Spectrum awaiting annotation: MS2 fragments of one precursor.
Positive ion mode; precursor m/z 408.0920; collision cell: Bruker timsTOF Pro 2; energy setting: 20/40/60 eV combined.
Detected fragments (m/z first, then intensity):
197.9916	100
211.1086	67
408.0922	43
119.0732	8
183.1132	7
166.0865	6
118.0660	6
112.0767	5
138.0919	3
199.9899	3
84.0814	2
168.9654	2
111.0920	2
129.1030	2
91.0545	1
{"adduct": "[M+H]+", "formula": "C18H22BrN3O3", "groups": "amide, lactam, benzene ring, piperidine, aryl bromide", "smiles": "Cc1cc(N2CC(C(=O)N3CCC(C(N)=O)CC3)CC2=O)ccc1Br"}
